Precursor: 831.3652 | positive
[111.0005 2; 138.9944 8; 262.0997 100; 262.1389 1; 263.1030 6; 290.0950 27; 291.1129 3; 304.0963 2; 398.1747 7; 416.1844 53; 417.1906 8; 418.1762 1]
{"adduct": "[2M+H]+", "neutral_mass": "415.1775", "formula": "C21H26ClN5O2", "smiles": "CCn1cnnc1CNC(=O)C1CC2CCCCC2N1C(=O)c1cccc(Cl)c1", "instrument": "Bruker timsTOF Pro 2", "collision_energy": "60 eV", "ccs": "283.6"}
